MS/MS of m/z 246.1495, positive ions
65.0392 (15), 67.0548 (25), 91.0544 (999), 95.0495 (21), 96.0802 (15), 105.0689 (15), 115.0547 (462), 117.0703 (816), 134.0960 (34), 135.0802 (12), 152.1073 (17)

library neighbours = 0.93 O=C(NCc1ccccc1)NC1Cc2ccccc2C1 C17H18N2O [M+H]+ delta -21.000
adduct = [M+H]+
formula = C15H19NO2
precursor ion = C15H20NO2+
diagnostic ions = 91.0544 = benzyl/tropylium
smiles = O=C(NCC(CO)c1ccccc1)C1CC=CC1
name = N-(3-hydroxy-2-phenylpropyl)cyclopent-3-ene-1-carboxamide
instrument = Bruker timsTOF Pro 2
collision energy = 40 eV
ccs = 156.9
